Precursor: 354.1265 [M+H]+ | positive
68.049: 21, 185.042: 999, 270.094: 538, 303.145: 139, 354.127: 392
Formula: C16H17F2N3O4
Groups: amide; alcohol; benzene ring; pyrrolidine; aryl fluoride
Smiles: CCOc1ccc(F)c(C(=O)N2CC(O)CC2c2nc(C)no2)c1F
Instrument: Bruker timsTOF Pro 2
Collision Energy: 20 eV
Ccs: 177.9
